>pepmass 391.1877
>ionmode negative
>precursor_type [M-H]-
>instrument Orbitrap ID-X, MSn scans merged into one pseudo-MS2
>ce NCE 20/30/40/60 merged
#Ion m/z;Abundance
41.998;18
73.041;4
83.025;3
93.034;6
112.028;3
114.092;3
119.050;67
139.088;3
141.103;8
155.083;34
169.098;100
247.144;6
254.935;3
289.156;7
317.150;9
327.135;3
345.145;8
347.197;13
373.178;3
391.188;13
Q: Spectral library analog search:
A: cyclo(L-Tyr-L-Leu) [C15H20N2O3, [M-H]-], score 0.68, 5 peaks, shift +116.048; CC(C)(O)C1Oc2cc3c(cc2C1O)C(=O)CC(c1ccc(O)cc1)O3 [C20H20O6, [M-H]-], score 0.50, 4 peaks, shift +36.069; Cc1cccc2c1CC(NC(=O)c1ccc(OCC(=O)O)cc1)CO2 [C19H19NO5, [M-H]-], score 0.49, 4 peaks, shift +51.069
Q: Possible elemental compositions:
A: C20H28N2O6 (+0.6 ppm), C13H28N8O4S (-1.1 ppm), C18H30F2N2O3S (+1.2 ppm), C19H33ClO6 (-4.1 ppm), C10H30Cl2N10O2 (+5.0 ppm); 44 CHNOPSFCl formulas within 5 ppm
Q: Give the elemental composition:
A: C20H28N2O6
Q: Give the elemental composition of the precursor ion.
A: C20H27N2O6-
Q: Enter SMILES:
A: CCOC(=O)C1OC1C(=O)NC(CC(C)C)C(=O)NCCc1ccc(O)cc1
Q: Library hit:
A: JPM-OEt
